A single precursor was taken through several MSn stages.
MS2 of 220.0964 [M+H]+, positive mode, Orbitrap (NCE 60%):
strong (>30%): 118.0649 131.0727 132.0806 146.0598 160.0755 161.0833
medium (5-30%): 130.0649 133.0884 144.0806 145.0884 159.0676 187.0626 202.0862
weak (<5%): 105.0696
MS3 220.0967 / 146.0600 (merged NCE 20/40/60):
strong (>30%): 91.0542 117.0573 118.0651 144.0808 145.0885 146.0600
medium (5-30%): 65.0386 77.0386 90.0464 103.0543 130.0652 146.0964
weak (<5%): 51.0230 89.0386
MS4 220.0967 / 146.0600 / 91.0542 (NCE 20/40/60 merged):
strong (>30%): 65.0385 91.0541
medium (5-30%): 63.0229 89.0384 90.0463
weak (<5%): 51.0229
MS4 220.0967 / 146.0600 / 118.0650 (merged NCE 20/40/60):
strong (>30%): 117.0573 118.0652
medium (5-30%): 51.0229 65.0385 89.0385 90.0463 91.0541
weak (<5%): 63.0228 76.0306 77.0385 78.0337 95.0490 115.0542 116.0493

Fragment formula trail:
C12H14NO3+, minus C3H6O2 gives C9H8NO+, minus C2HNO gives C7H7+
C12H14NO3+, minus C3H6O2 gives C9H8NO+, minus CO gives C8H8N+
Formula: C12H13NO3
Smiles: COc1ccc2c(c1)c(C(=O)O)c(C)n2C
Name: 5-Methoxy-1,2-dimethyl-1H-indole-3-carboxylic acid
